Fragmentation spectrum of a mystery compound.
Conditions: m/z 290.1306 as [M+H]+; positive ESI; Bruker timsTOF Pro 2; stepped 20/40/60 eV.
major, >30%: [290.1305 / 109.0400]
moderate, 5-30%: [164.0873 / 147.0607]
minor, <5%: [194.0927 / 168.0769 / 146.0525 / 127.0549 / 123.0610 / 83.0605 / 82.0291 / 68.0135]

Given [M+H]+, one obtains M = 290.1306 - 1.0073 = 289.1233 Da.
Mass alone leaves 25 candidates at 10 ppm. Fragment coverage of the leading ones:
C12H17F2N3O3 -1.6 ppm, 92%
C15H16FN3O2 +2.3 ppm, 97%
C10H17ClFN7 +5.3 ppm, 83%
C8H13F2N9O +7.6 ppm, 94%
C12H20FN3O2S -9.3 ppm, 89%
Top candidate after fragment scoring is C15H16FN3O2 at +2.3 ppm with RDBE 9.
What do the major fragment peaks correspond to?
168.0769 C7H10N3O2+, loss of C8H7F
164.0873 C10H11FN+, loss of C5H6N2O2
147.0607 C10H8F+, loss of C5H9N3O2
146.0525 C10H7F+, loss of C5H10N3O2
109.0400 C5H5N2O+, loss of C10H12FNO
Answer: 5-(4-fluorophenyl)-1-(5-methyl-1H-pyrazole-4-carbonyl)pyrrolidin-3-ol; C15H16FN3O2; Cc1[nH]ncc1C(=O)N1CC(O)CC1c1ccc(F)cc1
